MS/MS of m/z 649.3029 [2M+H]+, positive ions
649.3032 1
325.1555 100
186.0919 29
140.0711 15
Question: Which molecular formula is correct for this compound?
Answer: C19H20N2O3
Question: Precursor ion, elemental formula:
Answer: C38H41N4O6+
Question: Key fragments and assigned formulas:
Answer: 325.1555 C19H21N2O3+; 186.0919 C12H12NO+; 140.0711 C7H10NO2+
Question: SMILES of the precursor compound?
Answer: O=C(CCC1CCC(=O)N1)Nc1cccc(Oc2ccccc2)c1
Question: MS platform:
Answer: Bruker timsTOF Pro 2
Question: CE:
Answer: 20 eV
Question: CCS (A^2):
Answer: 244.4
